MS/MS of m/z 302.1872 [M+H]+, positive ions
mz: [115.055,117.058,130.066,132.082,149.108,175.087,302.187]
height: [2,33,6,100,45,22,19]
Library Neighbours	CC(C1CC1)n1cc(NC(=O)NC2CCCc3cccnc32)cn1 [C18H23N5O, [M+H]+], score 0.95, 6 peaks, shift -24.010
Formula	C17H23N3O2
Fragments	175.087 C10H11N2O+; 149.108 C9H13N2+; 132.082 C9H10N+; 130.066 C9H8N+; 117.058 C8H7N+
Groups	urea, pyridine
Smiles	O=C(NC1CCCc2cccnc21)NC1CC12CCOCC2
Name	3-{6-oxaspiro[2.5]octan-1-yl}-1-[(8R)-5,6,7,8-tetrahydroquinolin-8-yl]urea
Instrument	Bruker timsTOF Pro 2
Collision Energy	stepped 20/40/60 eV
Ccs	169.5
